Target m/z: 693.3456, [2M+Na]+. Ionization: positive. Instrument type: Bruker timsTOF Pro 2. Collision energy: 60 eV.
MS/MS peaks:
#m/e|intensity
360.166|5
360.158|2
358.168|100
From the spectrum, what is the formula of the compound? C16H25N5OS. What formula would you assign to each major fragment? 358.168 C16H25N5NaOS+.
